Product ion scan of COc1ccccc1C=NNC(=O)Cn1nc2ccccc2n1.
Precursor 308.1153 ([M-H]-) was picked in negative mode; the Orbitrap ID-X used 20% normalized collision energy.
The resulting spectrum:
m/z: 92.0499,102.0343,117.0452,118.0404,132.0560,143.0243,158.0351,209.0838,220.0870,276.0880,308.1142
Relative: 0.05,0.04,0.78,0.26,0.05,0.04,1.00,0.02,0.03,0.11,0.95
ann: C6H6N-,C7H4N-,C7H5N2-,C6H4N3-,C7H6N3-,C8H3N2O-,C8H4N3O-,-,-,C15H10N5O-,C16H14N5O2-
